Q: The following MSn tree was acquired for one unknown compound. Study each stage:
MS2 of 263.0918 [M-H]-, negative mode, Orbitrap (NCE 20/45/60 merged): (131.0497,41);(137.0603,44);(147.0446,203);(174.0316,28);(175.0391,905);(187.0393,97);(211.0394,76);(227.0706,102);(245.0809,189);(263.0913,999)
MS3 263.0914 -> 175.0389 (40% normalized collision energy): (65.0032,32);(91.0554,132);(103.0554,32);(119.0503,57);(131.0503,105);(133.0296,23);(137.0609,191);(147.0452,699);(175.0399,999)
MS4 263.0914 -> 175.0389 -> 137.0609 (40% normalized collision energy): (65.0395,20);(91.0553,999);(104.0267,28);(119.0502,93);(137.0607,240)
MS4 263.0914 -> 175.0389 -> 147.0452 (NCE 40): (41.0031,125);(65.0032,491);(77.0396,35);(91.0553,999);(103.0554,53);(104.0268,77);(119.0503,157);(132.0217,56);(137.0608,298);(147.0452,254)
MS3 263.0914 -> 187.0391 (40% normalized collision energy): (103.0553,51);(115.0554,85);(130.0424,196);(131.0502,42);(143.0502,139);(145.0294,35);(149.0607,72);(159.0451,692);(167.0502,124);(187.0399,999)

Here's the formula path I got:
C14H15O5- -(C4H8O2)-> C10H7O3- -(CO)-> C9H7O2-
C14H15O5- -(C3H8O2)-> C11H7O3-
{"formula": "C14H16O5", "class": "Coumarins and derivatives", "name": "(+)-Peusedanol", "smiles": "CC(C)(O)C(O)Cc1cc2ccc(=O)oc2cc1O", "main_genus": "Peucedanum"}
